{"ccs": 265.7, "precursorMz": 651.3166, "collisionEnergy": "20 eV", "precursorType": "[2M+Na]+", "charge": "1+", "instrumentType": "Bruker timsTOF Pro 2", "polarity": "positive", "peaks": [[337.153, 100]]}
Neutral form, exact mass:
314.1630
Composition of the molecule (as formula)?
C18H22N2O3
What's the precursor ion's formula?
C36H44N4NaO6+
Exercise: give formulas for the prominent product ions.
337.153 C18H22N2NaO3+
How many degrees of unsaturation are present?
9
